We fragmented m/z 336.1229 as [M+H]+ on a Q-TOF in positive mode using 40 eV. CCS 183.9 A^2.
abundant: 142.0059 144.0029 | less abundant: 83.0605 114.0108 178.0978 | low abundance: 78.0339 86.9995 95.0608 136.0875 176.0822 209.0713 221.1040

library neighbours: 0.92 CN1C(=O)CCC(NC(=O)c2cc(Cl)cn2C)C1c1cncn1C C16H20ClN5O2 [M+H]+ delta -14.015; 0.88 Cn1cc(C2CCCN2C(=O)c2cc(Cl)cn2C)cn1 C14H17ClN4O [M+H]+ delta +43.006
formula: C15H18ClN5O2
fragments: 178.0978 C9H12N3O+, 142.0059 C6H5ClNO+, 83.0605 C4H7N2+
smiles: Cn1cc(Cl)cc1C(=O)NC1CCC(=O)NC1c1cncn1C
